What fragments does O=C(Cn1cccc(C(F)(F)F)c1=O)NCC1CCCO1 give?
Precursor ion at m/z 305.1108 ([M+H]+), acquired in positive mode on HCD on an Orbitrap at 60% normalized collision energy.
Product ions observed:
mz,intensity,formula
67.0541,2,C5H7+
85.0646,5,C5H9O+
102.0912,3,C5H12NO+
128.0305,3,C6H4F2N+
144.0255,7,C6H4F2NO+
146.0211,21,C6H3F3N+
148.0367,100,C6H5F3N+
164.0318,6,C6H5F3NO+
176.0319,7,C7H5F3NO+
194.0424,15,
